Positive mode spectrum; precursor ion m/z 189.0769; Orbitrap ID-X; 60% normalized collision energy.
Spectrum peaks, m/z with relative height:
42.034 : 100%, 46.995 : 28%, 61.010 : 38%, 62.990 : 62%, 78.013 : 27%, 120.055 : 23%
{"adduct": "[M+H-H2O]+", "formula": "C9H10N4O2", "precursor_ion": "C9H9N4O+", "rdbe": "7", "groups": "carboxylic acid, pyrazole", "smiles": "Cn1cc(-c2nn(C)cc2C(=O)O)cn1"}
